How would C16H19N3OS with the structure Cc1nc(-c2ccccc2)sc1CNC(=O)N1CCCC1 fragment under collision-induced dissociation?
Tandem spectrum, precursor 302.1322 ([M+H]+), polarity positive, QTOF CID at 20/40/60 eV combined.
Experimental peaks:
strong (>30%): 189.0613 [C11H11NS+] 231.0593 [C12H11N2OS+] 302.1326 [C16H20N3OS+]
medium (5-30%): 104.0504 188.0536 [C11H10NS+] 233.0569
weak (<5%): 85.0110 115.0552 121.0116 176.0534 [C10H10NS+]
CCS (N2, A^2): 175.9
